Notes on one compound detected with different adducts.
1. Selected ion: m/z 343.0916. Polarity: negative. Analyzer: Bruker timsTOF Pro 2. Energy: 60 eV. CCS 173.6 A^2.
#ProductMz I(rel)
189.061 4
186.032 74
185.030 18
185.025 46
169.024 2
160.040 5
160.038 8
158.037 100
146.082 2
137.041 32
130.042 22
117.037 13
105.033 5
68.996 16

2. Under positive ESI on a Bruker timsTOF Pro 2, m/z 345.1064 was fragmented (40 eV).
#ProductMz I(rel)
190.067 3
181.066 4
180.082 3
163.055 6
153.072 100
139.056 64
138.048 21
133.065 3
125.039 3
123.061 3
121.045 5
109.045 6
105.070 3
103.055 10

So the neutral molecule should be 344.0989 from 343.0916 as [M-H]-, 344.0991 from 345.1064 as [M+H]+.
Assigned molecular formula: C15H15F3N2O4. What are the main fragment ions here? from the [M+H]+ precursor, 181.066 C10H10FO2+; 163.055 C10H8FO+; 139.056 C8H8FO+; 121.045 C8H6F+; 103.055 C8H7+. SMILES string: COc1cccc(CCC(=O)Nc2c(OC(F)F)noc2C)c1F.
